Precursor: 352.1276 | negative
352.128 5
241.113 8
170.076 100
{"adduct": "[M-H]-", "formula": "C15H23N5OS2", "fragments": "241.113 C10H17N4OS-; 170.076 C7H12N3S-", "smiles": "CCC(CC)c1nnc(NC(=O)N(CC)CCc2nccs2)s1", "instrument": "Bruker timsTOF Pro 2", "collision_energy": "20 eV", "ccs": "192.1"}
